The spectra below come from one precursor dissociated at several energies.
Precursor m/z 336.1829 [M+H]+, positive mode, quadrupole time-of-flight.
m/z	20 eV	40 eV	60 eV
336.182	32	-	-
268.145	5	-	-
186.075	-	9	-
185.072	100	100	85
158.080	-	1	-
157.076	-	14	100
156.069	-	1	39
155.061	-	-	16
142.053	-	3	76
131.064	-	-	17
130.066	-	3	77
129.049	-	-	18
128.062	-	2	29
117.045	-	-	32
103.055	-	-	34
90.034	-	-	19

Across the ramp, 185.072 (C11H9N2O+) is the base peak at the low end and 157.076 (C10H9N2+) at the high end.
Annotate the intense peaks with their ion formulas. 185.072 C11H9N2O+, 157.076 C10H9N2+, 156.069 C10H8N2+, 155.061 C10H7N2+, 142.053 C9H6N2+, 130.066 C9H8N+, 117.045 C7H5N2+, 90.034 C6H4N+. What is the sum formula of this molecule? C19H21N5O. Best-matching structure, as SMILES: Cc1cnn(-c2ccc(C(=O)N3CCCC(n4cccn4)C3)cc2)c1. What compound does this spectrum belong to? 1-[4-(4-methyl-1H-pyrazol-1-yl)benzoyl]-3-(1H-pyrazol-1-yl)piperidine.
